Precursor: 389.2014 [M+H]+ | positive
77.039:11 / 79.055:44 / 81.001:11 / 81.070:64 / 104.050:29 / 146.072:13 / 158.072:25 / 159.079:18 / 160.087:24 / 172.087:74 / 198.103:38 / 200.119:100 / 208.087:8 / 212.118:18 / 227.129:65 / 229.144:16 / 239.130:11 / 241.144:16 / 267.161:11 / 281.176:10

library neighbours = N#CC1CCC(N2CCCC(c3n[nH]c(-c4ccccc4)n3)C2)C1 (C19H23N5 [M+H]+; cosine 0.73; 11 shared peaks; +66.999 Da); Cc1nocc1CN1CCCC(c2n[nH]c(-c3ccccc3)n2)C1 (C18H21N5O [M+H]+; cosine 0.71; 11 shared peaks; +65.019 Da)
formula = C20H28N4O2S
fragments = 227.129 C13H15N4+, 200.119 C12H14N3+, 172.087 C10H10N3+
groups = sulfone; tertiary amine; benzene ring; piperidine
smiles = CS(=O)(=O)CC1(CN2CCCC(c3n[nH]c(-c4ccccc4)n3)C2)CCC1
name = 1-{[1-(methanesulfonylmethyl)cyclobutyl]methyl}-3-(5-phenyl-1H-1,2,4-triazol-3-yl)piperidine
instrument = Bruker timsTOF Pro 2
collision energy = 60 eV
ccs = 185.8
